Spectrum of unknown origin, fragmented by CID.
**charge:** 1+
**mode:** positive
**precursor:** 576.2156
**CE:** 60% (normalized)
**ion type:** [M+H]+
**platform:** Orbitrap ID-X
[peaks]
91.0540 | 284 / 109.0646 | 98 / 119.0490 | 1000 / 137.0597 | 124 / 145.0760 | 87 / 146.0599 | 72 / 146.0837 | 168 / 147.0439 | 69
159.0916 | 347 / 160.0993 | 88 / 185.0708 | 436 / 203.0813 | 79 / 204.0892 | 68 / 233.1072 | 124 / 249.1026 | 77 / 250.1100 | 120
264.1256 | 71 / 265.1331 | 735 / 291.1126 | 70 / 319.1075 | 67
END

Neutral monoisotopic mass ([M+H]+): 576.2156 - 1.0073 = 575.2083 Da
Candidate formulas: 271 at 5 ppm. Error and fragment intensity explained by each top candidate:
C32H26FN7O3 +0.4 ppm, 100%
C33H30N5O3P -0.5 ppm, 100%
C31H33N3O6S -1.2 ppm, 100%
Fragment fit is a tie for C31H33N3O6S and C32H26FN7O3. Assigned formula C31H33N3O6S (-1.2 ppm, RDBE 17).
Fragment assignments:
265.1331 C17H17N2O+, loss of C14H17NO5S
185.0708 C11H9N2O+, loss of C20H25NO5S
159.0916 C10H11N2+, loss of C21H23NO6S
119.0490 C8H7O+, loss of C23H27N3O5S
91.0540 C7H7+, loss of C24H27N3O6S; benzyl/tropylium
Possible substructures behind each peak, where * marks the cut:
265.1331 *Nc1ccc2c(c1)c(Cc1ccc(*)cc1OC)cn2C
185.0708 *Cc1cn(C)c2ccc(NC(*)=O)cc12
159.0916 *Cc1cn(C)c2ccc(N*)cc12
119.0490 *Cc1ccc(*)cc1OC
Which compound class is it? Benzene and substituted derivatives / Benzenesulfonamides
Record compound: zafirlukast [C31H33N3O6S] Cn1cc(Cc2ccc(C(=O)NS(=O)(=O)c3ccccc3C)cc2OC)c2cc(NC(=O)OC3CCCC3)ccc21
